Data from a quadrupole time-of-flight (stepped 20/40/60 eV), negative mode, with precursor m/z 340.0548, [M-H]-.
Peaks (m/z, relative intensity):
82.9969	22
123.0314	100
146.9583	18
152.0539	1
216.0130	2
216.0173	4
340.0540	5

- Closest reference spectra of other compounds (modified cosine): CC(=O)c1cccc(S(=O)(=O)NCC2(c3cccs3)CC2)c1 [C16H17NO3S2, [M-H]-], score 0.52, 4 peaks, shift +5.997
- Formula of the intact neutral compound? C12H15N5O3S2
- formula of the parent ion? C12H14N5O3S2-
- Formula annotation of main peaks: 146.9583 C4H3O2S2-, 123.0314 C4H3N4O-, 82.9969 C4H3S-
- Which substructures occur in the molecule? amide; sulfonamide; pyrrolidine; thiophene
- Assigned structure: O=C(NCc1c[nH]nn1)c1sccc1S(=O)(=O)N1CCCC1
